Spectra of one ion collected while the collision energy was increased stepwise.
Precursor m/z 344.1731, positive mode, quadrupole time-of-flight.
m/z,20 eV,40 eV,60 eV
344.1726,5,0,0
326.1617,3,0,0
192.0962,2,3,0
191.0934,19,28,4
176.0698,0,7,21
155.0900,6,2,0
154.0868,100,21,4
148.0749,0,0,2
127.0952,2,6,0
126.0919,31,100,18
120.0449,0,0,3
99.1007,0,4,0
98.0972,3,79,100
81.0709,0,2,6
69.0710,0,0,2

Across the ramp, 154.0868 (C8H12NO2+) is the base peak at the low end and 98.0972 (C6H12N+) at the high end.
1. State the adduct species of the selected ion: [M+H]+
2. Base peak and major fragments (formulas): 191.0934 C9H11N4O+; 154.0868 C8H12NO2+; 126.0919 C7H12NO+; 98.0972 C6H12N+
3. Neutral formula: C17H21N5O3
4. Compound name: N-[5-(2-methoxyphenyl)-4H-1,2,4-triazol-3-yl]-2-(2-oxoazepan-1-yl)acetamide
5. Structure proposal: COc1ccccc1-c1nnc(NC(=O)CN2CCCCCC2=O)[nH]1
